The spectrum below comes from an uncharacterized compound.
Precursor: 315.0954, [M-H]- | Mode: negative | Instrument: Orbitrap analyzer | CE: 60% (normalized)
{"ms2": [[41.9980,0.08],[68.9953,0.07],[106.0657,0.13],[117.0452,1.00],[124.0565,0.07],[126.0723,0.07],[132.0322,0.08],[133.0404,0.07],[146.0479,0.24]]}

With [M-H]- as the ion type, we get M = 315.0954 + 1.0073 = 316.1027.
Searched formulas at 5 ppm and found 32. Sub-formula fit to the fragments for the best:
C17H14F2N2O2 +1.1 ppm, 92%
C14H15F3N2O3 -2.5 ppm, 96%
C20H13FN2O +4.7 ppm, 92%
m/z 68.9953 is explained by C14H15F3N2O3 as CF3-; no subformula of C17H14F2N2O2 matches it.
Note: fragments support C14H15F3N2O3 best. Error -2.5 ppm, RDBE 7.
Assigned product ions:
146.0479 C8H6N2O-, loss of C6H8F3O2
133.0404 C7H5N2O-, loss of C7H9F3O2
132.0322 C7H4N2O-, loss of C7H10F3O2
126.0723 C7H9FN-, loss of C7H5F2NO3
124.0565 C7H7FN-, loss of C7H7F2NO3
117.0452 C7H5N2-, loss of C7H9F3O3
106.0657 C7H8N-, loss of C7H6F3NO3
68.9953 CF3-, loss of C13H14N2O3
41.9980 CNO-, loss of C13H14F3NO2; cyanate
Assign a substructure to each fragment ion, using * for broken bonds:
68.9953 *C(F)(F)F
The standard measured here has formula C14H15F3N2O3 and structure CC1(C)C(C(F)(F)F)CCN1C(=O)c1ccnc(C(=O)O)c1.
No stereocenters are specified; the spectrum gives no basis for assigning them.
